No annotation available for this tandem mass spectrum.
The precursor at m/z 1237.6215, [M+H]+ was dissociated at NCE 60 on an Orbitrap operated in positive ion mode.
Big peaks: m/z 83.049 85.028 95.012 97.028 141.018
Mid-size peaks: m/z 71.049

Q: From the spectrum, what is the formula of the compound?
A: C59H96O27
Q: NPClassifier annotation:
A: Terpenoids > Triterpenoids > Oleanane triterpenoids
Q: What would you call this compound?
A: Primulic acid 2
Q: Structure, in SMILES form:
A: CC1OC(OC2C(OC3C(O)C(C(=O)O)OC(OC4CCC5(C)C(CCC6(C)C5CCC57OCC8(CCC(C)(C)CC85)C(O)CC67C)C4(C)C)C3OC3OC(CO)C(OC4OCC(O)C(O)C4O)C(O)C3O)OC(CO)C(O)C2O)C(O)C(O)C1O
Q: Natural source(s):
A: Primula veris
